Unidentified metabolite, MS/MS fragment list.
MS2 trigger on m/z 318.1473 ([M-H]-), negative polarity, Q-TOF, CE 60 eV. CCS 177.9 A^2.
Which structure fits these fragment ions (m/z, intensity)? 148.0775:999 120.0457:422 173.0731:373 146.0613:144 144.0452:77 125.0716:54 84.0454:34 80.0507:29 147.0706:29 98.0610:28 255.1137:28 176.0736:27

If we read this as [M-H]-, the neutral should be 318.1473 + 1.0073 = 319.1546 Da.
The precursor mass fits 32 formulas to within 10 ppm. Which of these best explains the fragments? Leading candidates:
C14H18FN7O -3.5 ppm, 100%
C16H21N3O4 +4.3 ppm, 100%
C16H22ClN5 -5.6 ppm, 99%
C9H18FN9O3 +9.1 ppm, 100%
Rather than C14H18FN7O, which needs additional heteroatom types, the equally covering C16H21N3O4 is selected (+4.3 ppm, RDBE 8).
Fragments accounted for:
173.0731 C10H9N2O-, loss of C6H11NO3
148.0775 C9H10NO-, loss of C7H10N2O3
146.0613 C9H8NO-, loss of C7H12N2O3
144.0452 C9H6NO-, loss of C7H14N2O3
125.0716 C6H9N2O-, loss of C10H11NO3
120.0457 C7H6NO-, loss of C9H14N2O3
84.0454 C4H6NO-, loss of C12H14N2O3
Name: 3-hydroxy-1-(2-oxo-1,2,5,6,7,8-hexahydroquinoline-3-carbonyl)piperidine-3-carboxamide; Formula: C16H21N3O4; SMILES: C1(O)(C(N)=O)CCCN(C(=O)c2cc3c([nH]c2=O)CCCC3)C1
